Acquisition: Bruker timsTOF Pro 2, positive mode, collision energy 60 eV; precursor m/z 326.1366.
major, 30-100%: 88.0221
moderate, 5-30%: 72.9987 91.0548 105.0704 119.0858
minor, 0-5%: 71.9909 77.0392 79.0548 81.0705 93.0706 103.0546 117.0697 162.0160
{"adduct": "[M+H]+", "neutral_mass": "325.1283", "precursor_ion": "C15H24N3OS2+", "fragments": "119.0858 C9H11+, 105.0704 C8H9+, 79.0548 C6H7+", "formula": "C15H23N3OS2", "rdbe": "6", "groups": "alcohol, aniline nitrogen, thioether", "smiles": "N(C)(C)c1nnc(SCC2(O)C3CC4CC(C3)CC2C4)s1"}
